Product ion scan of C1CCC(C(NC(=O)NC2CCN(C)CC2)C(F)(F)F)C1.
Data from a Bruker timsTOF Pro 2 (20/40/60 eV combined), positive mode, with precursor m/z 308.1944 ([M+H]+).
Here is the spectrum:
70.0654 11 C4H8N+
96.0810 3 C6H10N+
98.0971 85 C6H12N+
115.1238 52 C6H15N2+
141.1031 6 C7H13N2O+
308.1948 100 C14H25F3N3O+
